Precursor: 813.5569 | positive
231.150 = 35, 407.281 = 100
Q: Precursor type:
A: [2M+H]+
Q: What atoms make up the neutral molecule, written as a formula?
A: C25H34N4O
Q: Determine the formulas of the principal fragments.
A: 407.281 C25H35N4O+; 231.150 C14H19N2O+
Q: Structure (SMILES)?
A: CC(C)N1CCN(c2ccc(C(=O)N3CCN(C)CC3c3ccccc3)cc2)CC1
Q: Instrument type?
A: Bruker timsTOF Pro 2
Q: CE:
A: stepped 20/40/60 eV
Q: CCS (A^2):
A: 287.2
